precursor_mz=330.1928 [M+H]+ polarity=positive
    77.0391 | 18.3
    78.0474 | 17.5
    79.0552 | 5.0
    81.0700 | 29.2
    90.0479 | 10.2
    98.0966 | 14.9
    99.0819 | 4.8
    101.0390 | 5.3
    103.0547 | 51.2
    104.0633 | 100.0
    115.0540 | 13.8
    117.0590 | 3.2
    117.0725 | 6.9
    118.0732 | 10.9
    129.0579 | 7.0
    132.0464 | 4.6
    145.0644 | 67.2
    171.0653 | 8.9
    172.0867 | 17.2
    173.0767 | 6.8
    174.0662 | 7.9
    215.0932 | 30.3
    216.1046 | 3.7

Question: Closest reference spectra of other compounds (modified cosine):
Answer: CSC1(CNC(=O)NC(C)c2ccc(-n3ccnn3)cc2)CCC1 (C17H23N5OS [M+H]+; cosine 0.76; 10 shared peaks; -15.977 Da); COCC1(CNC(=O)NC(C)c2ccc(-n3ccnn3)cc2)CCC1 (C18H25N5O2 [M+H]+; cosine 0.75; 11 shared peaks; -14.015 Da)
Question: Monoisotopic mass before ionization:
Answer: 329.1852
Question: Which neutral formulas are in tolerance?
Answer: C17H23N5O2 (+1.1 ppm), C14H29F2NO3S (+5.8 ppm), C11H28ClN5O4 (+7.7 ppm); 27 CHNOPSFCl formulas within 10 ppm
Question: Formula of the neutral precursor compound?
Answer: C17H23N5O2
Question: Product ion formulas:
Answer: 215.0932 C11H11N4O+; 104.0633 C8H8+; 103.0547 C8H7+; 81.0700 C6H9+; 77.0391 C6H5+
Question: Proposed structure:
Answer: C(NC(=O)NC(C)c1ccc(-n2ccnn2)cc1)C1(C)CCCO1
Question: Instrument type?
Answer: Bruker timsTOF Pro 2
Question: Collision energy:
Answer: 60 eV
Question: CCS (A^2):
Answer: 181.2
